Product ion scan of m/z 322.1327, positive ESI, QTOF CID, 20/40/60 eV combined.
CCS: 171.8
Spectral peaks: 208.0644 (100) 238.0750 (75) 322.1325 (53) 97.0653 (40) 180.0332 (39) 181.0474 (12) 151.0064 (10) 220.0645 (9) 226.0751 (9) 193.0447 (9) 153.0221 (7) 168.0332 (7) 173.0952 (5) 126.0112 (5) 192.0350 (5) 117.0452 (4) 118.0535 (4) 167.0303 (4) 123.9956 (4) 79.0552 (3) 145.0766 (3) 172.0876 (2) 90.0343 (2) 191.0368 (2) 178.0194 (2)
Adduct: [M+H]+
Formula: C16H20ClN3O2
Smiles: Cc1c(Cl)cnc(N2CC(C)OC3(CCCOC3)C2)c1C#N
